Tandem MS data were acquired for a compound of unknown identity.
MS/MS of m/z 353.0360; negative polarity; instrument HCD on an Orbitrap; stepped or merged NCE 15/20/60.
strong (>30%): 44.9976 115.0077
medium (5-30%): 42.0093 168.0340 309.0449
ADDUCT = [M+HCOO]-
NEUTRAL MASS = 308.0375
PRECURSOR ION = C9H9N10O2S2-
FRAGMENTS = 309.0449 C8H9N10S2-
FORMULA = C8H8N10S2
RDBE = 10
SMILES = Cn1nnnc1Sc1ccc(Sc2nnnn2C)nn1
NAME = 3,6-bis[(1-methyl-1H-tetraazol-5-yl)sulfanyl]pyridazine
